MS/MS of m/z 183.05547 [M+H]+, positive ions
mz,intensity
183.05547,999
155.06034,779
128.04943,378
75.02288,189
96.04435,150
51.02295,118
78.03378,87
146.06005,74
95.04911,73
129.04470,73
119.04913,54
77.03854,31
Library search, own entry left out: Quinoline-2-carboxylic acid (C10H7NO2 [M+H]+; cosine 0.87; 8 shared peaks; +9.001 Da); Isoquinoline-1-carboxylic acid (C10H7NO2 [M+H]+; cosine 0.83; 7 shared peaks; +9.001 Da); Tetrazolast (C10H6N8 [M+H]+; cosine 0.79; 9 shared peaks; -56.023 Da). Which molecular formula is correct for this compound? C11H6N2O. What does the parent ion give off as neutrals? CO (carbon monoxide) to 155.06034. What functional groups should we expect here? ketone; pyridine. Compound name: 1,8-Diazafluoren-9-one. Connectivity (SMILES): O=C1c2ncccc2-c2cccnc21. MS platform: Orbitrap ID-X, MSn scans merged into one pseudo-MS2. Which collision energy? NCE 20/40/60 merged.
